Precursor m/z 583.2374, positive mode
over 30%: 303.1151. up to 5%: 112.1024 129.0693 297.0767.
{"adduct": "[2M+Na]+", "formula": "C14H20N2O2S", "smiles": "CCc1sc(C(=O)NC2CCNC(=O)CC2)cc1C", "instrument": "Bruker timsTOF Pro 2", "collision_energy": "40 eV"}
